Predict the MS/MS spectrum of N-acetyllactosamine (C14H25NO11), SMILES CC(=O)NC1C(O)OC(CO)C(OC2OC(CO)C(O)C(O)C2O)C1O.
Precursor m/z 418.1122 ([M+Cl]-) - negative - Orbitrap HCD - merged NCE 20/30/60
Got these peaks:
59.013 220 C2H3O2-
71.013 114 C3H3O2-
89.024 291 C3H5O3-
101.024 81 C4H5O3-
113.024 54 C5H5O3-
119.034 97 C4H7O4-
131.034 36 C5H7O4-
143.034 66 C6H7O4-
161.045 103 C6H9O5-
179.055 999 C6H11O6-
221.066 76 C8H13O7-
418.112 450
